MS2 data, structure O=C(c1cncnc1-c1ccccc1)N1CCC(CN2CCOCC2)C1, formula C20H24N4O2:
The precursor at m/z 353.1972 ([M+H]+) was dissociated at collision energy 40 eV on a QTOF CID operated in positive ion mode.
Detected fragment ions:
# up to 5%
156.0455, 158.0608, 353.1987 [C20H25N4O2+]
# 5 to 30%
100.0760 [C5H10NO+], 128.0499, 155.0606 [C10H7N2+], 185.0705 [C11H9N2O+]
# over 30%
183.0560 [C11H7N2O+]
Collision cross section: 177.8
